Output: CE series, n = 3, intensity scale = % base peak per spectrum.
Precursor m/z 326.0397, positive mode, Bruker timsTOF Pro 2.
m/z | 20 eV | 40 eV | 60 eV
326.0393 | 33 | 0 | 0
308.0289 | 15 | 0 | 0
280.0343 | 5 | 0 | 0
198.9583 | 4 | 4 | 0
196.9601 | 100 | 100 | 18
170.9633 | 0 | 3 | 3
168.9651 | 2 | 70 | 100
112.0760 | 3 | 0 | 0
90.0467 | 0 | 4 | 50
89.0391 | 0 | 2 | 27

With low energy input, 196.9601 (C8H6BrO+) is the prominent product ion; with high energy input, 168.9651 (C7H6Br+) is.
Q: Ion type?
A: [M+H]+
Q: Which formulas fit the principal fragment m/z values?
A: 308.0289 C14H15BrNO2+; 196.9601 C8H6BrO+; 168.9651 C7H6Br+; 90.0467 C7H6+; 89.0391 C7H5+
Q: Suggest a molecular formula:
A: C14H16BrNO3
Q: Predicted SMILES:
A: Cc1ccc(Br)cc1C(=O)N1CCCC(C(=O)O)C1
